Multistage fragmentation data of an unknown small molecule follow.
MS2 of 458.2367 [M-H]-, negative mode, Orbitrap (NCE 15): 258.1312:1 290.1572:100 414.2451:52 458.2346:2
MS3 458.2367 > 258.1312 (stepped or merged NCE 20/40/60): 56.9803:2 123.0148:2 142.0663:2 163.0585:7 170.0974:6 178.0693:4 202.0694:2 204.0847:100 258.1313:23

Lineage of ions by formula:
C26H36NO4S- -(C10H16O4)-> C16H20NS-
Formula: C26H37NO4S
Smiles: C1C=C(c2cc(N(C(=O)C3CCC(C)CC3)C3CCC(OC)CC3)c(C(=O)O)s2)CCC1
